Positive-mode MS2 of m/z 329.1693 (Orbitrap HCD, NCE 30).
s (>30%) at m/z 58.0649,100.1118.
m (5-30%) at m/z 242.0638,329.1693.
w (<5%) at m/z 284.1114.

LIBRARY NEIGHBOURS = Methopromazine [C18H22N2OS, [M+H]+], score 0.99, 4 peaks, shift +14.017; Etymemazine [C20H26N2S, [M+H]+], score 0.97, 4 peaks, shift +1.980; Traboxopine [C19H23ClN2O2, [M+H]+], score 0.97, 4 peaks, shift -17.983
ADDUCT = [M+H]+
FORMULA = C19H24N2OS
PRECURSOR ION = C19H25N2OS+
FRAGMENTS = 242.0638 C14H12NOS+, 100.1118 C6H14N+, 58.0649 C3H8N+
CLASS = Organoheterocyclic compounds > Benzothiazines > Phenothiazines
SMILES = c12ccccc1Sc1ccc(OC)cc1N2CC(C)CN(C)C
NAME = Levomepromazine
